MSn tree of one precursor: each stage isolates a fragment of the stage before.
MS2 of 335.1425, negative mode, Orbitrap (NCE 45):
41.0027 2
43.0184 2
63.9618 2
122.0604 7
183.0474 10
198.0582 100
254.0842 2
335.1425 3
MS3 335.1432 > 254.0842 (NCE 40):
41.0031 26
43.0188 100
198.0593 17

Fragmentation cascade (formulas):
C17H23N2O3S- -(C5H7N)-> C12H16NO3S-
adduct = [M-H]-
formula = C17H24N2O3S
smiles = Cc1cc(C)c(S(=O)(=O)NCCC(O)c2cccn2C)cc1C
